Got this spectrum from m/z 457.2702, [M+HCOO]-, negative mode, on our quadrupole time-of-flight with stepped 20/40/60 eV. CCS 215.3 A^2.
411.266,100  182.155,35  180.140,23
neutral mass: 412.2726
formula: C25H36N2O3
neutral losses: CH2O2 (formic acid from the adduct) to 411.266
smiles: CC1CCC(O)C(C2CCCN2C(=O)C(=O)NC2CCCC(c3ccccc3)C2)C1
